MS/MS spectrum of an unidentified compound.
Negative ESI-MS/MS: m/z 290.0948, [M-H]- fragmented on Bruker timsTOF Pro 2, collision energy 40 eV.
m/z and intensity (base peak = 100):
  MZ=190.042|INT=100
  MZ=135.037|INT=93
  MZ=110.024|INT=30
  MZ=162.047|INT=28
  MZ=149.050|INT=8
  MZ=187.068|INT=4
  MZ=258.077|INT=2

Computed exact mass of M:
291.1019
Elemental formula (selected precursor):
C14H13FN3O3-
What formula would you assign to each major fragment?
190.042 C9H5FN3O-; 162.047 C8H5FN3-; 149.050 C8H6FN2-; 135.037 C7H4FN2-; 110.024 C5H4NO2-
Composition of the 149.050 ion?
C8H6FN2-
Seeing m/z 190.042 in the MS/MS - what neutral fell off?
C5H8O2
Write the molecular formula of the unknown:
C14H14FN3O3
RDB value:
9
What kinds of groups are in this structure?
ester, amide, methoxy, benzene ring, imidazole, aryl fluoride
Q: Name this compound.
methyl 1-{[(5-fluoro-1H-1,3-benzodiazol-2-yl)methyl]carbamoyl}cyclopropane-1-carboxylate
Propose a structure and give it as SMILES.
COC(=O)C1(C(=O)NCc2nc3cc(F)ccc3[nH]2)CC1
